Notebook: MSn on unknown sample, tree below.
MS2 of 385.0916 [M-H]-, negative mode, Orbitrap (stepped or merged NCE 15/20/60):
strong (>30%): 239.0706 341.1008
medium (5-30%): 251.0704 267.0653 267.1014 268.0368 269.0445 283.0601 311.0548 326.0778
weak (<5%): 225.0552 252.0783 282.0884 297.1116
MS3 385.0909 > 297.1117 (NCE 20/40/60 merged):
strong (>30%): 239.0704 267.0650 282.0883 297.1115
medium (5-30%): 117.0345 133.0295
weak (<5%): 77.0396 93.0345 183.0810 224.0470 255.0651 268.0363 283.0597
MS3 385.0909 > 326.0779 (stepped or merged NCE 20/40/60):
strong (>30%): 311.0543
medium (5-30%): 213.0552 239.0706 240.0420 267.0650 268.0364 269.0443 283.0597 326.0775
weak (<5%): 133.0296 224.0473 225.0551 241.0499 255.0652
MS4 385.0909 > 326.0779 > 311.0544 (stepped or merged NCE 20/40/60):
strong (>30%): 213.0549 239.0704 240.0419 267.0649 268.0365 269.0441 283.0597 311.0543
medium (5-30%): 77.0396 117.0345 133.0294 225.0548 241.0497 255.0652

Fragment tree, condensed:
C20H17O8- -(C2O4)-> C18H17O4-
C20H17O8- -(C2H3O2)-> C18H14O6- -(CH3)-> C17H11O6-
Formula	C20H18O8
Class	Biphenyls and derivatives
Smiles	COc1c(C2=CC(=O)CC(OC)C(=O)O2)cc(O)c(-c2ccc(O)cc2)c1O
